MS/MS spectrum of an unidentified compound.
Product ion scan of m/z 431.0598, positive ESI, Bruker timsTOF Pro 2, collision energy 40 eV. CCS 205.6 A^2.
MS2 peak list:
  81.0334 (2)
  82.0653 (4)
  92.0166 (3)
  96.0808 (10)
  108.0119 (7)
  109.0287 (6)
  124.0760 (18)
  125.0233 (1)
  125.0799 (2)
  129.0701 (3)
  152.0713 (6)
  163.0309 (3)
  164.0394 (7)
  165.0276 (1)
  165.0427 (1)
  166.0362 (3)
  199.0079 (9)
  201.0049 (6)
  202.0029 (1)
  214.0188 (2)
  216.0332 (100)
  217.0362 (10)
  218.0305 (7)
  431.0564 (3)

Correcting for [M+H]+, the parent compound comes out at 431.0598 - 1.0073 = 430.0525 Da.
Accurate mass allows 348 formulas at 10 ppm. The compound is C18H20Cl2N2O4S (+1.0 ppm, 9 rings plus double bonds).
Top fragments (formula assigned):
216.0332 C8H10NO4S+, loss of C10H11Cl2N
199.0079 C10H9Cl2+, loss of C8H12N2O4S
152.0713 C8H10NO2+, loss of C10H11Cl2NO2S
124.0760 C7H10NO+, loss of C11H11Cl2NO3S
109.0287 C6H5O2+, loss of C12H16Cl2N2O2S
108.0119 C2H6NO2S+, loss of C16H15Cl2NO2
82.0653 C5H8N+, loss of C13H13Cl2NO4S
Q: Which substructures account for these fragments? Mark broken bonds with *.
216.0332 *C(=O)c1cc(S(=O)(=O)N(C)C)oc1C
199.0079 *CCc1c(Cl)cc(Cl)cc1C(*)C
109.0287 *C(=O)c1cc(*)oc1C
108.0119 *S(=O)(=O)N(C)C
Thus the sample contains 4-(5,7-dichloro-1-methyl-1,2,3,4-tetrahydroisoquinoline-2-carbonyl)-N,N,5-trimethylfuran-2-sulfonamide (C18H20Cl2N2O4S), drawn as Cc1oc(S(=O)(=O)N(C)C)cc1C(=O)N1CCc2c(Cl)cc(Cl)cc2C1C.
Stereochemistry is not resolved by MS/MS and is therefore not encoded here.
